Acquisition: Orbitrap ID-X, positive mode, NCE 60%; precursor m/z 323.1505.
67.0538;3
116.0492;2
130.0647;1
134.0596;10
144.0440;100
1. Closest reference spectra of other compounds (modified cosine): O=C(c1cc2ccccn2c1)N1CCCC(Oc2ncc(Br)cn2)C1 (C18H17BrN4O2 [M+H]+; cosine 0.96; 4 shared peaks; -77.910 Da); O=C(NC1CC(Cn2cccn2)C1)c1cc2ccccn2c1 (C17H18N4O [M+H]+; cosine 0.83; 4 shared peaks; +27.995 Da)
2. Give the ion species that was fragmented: [M+H]+
3. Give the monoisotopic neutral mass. 322.1430
4. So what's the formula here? C18H18N4O2
5. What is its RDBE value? 12
6. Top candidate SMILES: O=C(c1ccc2[nH]ccc2c1)N1CCC(Oc2cccnn2)CC1
